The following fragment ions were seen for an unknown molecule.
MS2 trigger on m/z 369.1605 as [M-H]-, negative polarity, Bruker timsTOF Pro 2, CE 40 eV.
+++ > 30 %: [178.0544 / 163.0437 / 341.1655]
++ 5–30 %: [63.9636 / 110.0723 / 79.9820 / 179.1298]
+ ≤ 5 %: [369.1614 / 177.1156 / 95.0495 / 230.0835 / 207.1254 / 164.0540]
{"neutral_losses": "CO (carbon monoxide) to 341.1655", "formula": "C16H26N4O4S", "groups": "lactam, sulfonamide, pyrazole", "smiles": "Cc1cc(N2CCCC(NS(=O)(=O)CC3CCOCC3)C2=O)n(C)n1"}
